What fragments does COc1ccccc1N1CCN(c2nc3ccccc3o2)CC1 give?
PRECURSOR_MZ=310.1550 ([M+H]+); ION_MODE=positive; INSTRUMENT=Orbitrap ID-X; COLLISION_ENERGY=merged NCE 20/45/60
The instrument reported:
[118.0647,7.9; 120.0440,25.1; 121.0518,9.7; 134.0597,10.0; 150.0910,17.2; 161.0706,37.7; 187.0864,4.9; 310.1549,100.0]
